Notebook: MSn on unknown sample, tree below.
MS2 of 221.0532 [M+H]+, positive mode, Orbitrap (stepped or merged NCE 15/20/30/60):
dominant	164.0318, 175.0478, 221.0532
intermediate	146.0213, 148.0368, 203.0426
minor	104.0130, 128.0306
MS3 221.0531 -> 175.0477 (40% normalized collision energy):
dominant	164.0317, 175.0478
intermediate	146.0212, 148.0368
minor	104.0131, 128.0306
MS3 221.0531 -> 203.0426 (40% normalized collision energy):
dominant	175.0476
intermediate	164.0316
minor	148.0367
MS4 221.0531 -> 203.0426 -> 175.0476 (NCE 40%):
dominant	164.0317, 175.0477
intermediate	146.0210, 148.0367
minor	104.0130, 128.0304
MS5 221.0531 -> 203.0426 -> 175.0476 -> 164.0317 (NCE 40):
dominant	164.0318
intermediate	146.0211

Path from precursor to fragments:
C8H8F3N2O2+ -(CH2O2)-> C7H6F3N2+
C8H8F3N2O2+ -(H2O)-> C8H6F3N2O+ -(CO)-> C7H6F3N2+
Write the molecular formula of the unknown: C8H7F3N2O2. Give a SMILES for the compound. O=C(O)CNc1ccc(C(F)(F)F)cn1.
